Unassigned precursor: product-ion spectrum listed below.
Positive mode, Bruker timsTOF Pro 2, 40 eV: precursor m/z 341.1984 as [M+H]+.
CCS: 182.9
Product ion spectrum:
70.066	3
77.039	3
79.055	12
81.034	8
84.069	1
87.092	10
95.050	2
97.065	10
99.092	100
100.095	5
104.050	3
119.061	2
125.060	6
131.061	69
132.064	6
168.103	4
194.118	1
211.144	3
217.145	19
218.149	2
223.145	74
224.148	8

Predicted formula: C19H24N4O2. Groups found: amide, tertiary amine, benzene ring, piperazine, imidazole. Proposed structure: O=C(C1CC2CCC1O2)N1CCN(Cc2nc3ccccc3[nH]2)CC1.
